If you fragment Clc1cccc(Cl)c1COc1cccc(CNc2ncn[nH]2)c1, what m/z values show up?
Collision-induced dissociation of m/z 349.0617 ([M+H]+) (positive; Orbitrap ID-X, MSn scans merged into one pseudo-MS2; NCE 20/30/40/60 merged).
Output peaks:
* 72.9838|4
* 89.0384|16
* 97.0507|3
* 98.9995|5
* 122.9995|11
* 124.0073|5
* 158.9762|100
* 163.0542|9
* 164.0620|5
* 165.0698|23
* 166.0776|3
* 167.0855|3
* 193.0647|6
* 194.0725|10
* 199.0308|3
* 202.0544|4
* 229.0416|14
* 230.0494|5
* 265.0180|30
* 349.0605|26
